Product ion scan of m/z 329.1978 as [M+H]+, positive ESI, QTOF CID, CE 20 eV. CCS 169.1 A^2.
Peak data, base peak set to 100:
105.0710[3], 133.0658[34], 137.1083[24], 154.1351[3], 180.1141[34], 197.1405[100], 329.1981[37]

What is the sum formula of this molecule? C18H24N4O2. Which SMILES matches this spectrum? Cc1nn(C)c(C)c1CCNC(=O)NC1c2ccccc2OC1C.
